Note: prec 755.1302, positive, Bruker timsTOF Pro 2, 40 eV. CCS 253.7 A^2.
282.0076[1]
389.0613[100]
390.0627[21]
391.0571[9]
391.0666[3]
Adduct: [2M+Na]+
Neutral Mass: 366.0708
Formula: C16H18N2O4S2
